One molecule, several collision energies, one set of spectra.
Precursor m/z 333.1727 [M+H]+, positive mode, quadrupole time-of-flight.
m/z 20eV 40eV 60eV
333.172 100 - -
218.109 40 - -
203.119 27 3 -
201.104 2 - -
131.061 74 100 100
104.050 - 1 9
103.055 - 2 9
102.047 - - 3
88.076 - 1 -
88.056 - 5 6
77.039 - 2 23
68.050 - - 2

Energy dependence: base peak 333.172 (C17H22FN4O2+) at low CE -> 131.061 (C5H8FN2O+) at high CE.
Q: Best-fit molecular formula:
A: C17H21FN4O2
Q: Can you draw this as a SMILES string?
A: C1CN(C(=O)C2CC(F)CN2Cc2ccc3cn[nH]c3c2)CCO1
